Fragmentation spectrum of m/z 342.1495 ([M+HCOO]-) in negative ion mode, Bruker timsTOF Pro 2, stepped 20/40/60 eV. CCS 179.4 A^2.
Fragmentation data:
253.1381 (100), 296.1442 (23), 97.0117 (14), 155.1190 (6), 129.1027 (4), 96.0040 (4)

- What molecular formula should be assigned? C14H23N3O2S
- What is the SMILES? CCC(C)C(NC(N)=O)C(=O)NC(C)Cc1cccs1
